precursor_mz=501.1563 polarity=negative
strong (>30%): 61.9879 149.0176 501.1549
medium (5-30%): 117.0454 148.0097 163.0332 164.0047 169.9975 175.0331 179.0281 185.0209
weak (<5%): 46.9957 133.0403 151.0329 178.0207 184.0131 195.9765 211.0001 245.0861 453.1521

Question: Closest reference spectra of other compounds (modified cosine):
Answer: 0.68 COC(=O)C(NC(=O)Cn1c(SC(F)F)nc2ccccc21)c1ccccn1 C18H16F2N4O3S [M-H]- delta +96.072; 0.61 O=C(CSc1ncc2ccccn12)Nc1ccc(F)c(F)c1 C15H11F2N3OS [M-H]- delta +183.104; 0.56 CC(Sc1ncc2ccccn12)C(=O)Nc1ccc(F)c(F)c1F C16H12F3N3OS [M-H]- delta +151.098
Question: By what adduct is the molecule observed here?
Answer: [M-H]-
Question: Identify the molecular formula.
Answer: C23H30N6OS3
Question: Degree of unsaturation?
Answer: 12
Question: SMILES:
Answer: CSc1cc(C)nc(SC)c1NC(=O)CN1CCN(CCSc2nc3ccccc3[nH]2)CC1
Question: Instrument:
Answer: Orbitrap ID-X
Question: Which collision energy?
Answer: merged NCE 20/45/60
